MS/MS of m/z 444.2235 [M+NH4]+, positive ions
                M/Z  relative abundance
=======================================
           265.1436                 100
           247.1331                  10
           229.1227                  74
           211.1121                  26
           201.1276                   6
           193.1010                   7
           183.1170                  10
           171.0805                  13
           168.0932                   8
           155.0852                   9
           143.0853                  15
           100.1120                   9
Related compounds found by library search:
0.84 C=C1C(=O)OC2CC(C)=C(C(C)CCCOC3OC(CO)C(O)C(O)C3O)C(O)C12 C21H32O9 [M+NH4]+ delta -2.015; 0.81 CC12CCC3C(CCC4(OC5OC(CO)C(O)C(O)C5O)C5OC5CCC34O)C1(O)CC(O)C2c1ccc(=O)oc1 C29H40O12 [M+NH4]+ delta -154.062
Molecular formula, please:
C21H30O9
Q: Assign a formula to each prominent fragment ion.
265.1436 C15H21O4+, 229.1227 C15H17O2+, 211.1121 C15H15O+
Name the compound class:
Lipids and lipid-like molecules > Prenol lipids > Terpene lactones
Structure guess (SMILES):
C=C1C(=O)OC2C1CCC(C)(O)C1CC(OC3OC(CO)C(O)C(O)C3O)C(=C)C21
In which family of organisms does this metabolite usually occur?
Asteraceae
Which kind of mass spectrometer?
Orbitrap ID-X
CE:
stepped or merged NCE 15/20/60
